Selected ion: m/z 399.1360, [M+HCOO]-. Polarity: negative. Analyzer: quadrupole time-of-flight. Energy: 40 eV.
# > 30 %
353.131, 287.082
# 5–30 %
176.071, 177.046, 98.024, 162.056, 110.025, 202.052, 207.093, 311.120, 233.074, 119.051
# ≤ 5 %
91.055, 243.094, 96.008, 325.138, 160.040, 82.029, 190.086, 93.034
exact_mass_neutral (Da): 354.1380. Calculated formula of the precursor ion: C21H20FN2O5-. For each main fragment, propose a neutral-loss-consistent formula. 353.131 C20H18FN2O3-, 287.082 C18H11N2O2-, 176.071 C10H10NO2-. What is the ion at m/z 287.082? C18H11N2O2-. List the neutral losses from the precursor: CH2O2 (formic acid from the adduct) to 353.131. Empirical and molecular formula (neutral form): C20H19FN2O3. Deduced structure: O=C(CN1C(=O)C2C3C=CC(C3)C2C1=O)NC1(c2ccc(F)cc2)CC1.
